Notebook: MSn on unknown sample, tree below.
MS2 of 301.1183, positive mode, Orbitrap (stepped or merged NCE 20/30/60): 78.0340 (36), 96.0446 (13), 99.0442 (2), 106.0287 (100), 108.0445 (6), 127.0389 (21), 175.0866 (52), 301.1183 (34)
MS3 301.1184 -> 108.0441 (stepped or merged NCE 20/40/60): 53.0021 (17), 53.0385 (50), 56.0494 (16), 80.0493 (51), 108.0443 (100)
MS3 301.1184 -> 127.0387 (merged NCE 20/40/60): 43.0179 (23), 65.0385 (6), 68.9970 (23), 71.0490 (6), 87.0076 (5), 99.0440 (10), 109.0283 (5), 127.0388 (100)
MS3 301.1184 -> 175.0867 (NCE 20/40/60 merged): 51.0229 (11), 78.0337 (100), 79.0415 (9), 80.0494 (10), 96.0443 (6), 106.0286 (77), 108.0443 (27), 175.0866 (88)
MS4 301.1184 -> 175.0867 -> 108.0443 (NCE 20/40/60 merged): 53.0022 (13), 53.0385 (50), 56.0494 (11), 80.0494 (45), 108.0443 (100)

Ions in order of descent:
C16H17N2O4+ -(C10H11NO3)-> C6H6NO+
C16H17N2O4+ -(C10H10N2O)-> C6H7O3+
C16H17N2O4+ -(C6H6O3)-> C10H11N2O+ -(C4H5N)-> C6H6NO+
- Which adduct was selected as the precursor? [M+H]+
- Which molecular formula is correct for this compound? C16H16N2O4
- SMILES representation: n1cccc(C(=O)N2CCC(Oc3cc(C)oc(=O)c3)C2)c1
